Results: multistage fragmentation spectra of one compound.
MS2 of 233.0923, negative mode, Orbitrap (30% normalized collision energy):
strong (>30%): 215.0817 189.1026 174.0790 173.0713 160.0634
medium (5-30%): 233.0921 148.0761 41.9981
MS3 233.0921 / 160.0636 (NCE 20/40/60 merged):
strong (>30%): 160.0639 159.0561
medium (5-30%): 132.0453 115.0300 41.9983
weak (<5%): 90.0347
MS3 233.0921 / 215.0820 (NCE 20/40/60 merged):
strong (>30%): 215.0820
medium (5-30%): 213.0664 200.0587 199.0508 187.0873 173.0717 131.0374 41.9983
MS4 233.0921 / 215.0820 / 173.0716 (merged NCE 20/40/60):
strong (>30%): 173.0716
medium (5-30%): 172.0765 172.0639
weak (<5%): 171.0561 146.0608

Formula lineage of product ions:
C12H13N2O3-, minus C3H5O2 gives C9H8N2O-
C12H13N2O3-, minus H2O gives C12H11N2O2-, minus C2H2O gives C10H9N2O-
adduct	[M-H]-
formula	C12H14N2O3
smiles	Cc1nc2onc(C)c2c(C)c1CCC(=O)O
name	3-{trimethyl-[1,2]oxazolo[5,4-b]pyridin-5-yl}propanoic acid
